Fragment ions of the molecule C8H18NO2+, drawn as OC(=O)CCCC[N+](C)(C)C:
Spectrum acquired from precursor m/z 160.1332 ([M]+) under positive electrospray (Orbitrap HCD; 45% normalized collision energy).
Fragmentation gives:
TALL (over 30%): 55.0541 [C4H7+]; 60.0806 [C3H10N+] | MEDIUM (5 to 30%): 43.0178 [C2H3O+]; 59.0490 [C3H7O+]; 83.0489 [C5H7O+]; 101.0595 [C5H9O2+] | SHORT (up to 5%): 44.0494 [C2H6N+]; 58.0650 [C3H8N+]; 160.1333 [C8H18NO2+]
